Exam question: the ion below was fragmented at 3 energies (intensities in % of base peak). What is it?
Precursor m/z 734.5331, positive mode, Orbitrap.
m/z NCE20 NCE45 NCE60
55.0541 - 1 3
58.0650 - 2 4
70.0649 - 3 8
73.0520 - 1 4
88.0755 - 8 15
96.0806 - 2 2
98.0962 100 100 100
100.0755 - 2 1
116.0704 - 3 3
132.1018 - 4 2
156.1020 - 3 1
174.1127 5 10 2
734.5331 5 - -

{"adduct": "[M+H]+", "fragments": "98.0962 C6H12N+; 88.0755 C4H10NO+", "formula": "C41H71N3O8", "smiles": "C1(O)C(OC2C(CCN3CCCCC3)CC(C)C(=O)C=CC(C)=CC(CN3CCCCC3)C(CC)OC(=O)CC(O)C2C)OC(C)C(O)C1N(C)C", "name": "Tildipirosin"}
